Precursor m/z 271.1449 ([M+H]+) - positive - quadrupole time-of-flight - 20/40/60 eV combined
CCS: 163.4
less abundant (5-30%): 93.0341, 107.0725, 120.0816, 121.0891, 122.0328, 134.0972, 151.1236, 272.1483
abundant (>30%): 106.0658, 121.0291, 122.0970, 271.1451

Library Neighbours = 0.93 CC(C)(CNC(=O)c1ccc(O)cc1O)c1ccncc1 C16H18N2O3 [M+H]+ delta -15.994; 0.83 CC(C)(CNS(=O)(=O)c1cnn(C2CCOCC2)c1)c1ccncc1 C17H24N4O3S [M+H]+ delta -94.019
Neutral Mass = 270.1368
Formula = C16H18N2O2
Fragments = 151.1236 C9H15N2+; 122.0970 C8H12N+; 121.0891 C8H11N+; 121.0291 C7H5O2+; 106.0658 C7H8N+
Smiles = CC(C)(CNC(=O)c1ccccc1O)c1ccncc1
